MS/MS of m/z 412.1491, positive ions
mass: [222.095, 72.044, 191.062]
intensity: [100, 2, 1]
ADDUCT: [M+H]+
NEUTRAL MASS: 411.1417
FORMULA: C22H22FN3O2S
GROUPS: amide, benzene ring, thiophene, aryl fluoride
SMILES: O=C(NCCOc1ccc(-c2ccc(F)cc2)nn1)C1(c2cccs2)CCCC1
INSTRUMENT: Orbitrap ID-X
COLLISION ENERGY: NCE 20
